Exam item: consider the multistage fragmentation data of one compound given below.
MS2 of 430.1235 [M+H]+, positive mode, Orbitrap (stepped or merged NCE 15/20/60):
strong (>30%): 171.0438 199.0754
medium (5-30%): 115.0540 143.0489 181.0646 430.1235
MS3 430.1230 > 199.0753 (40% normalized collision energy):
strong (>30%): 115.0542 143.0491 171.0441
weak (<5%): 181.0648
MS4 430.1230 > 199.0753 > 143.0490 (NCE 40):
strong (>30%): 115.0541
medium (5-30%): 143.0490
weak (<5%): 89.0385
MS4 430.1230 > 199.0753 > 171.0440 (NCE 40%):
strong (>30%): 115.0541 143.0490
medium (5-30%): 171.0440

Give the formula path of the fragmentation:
C21H21FN3O4S+ -(C8H10FN3O2S)-> C13H11O2+ -(C3H4O)-> C10H7O+
C21H21FN3O4S+ -(C8H10FN3O2S)-> C13H11O2+ -(C2H4)-> C11H7O2+
FORMULA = C21H20FN3O4S
SMILES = CCOc1ccc2ccccc2c1C(=O)Nc1cc2c(cc1F)N(C)S(=O)(=O)N2C
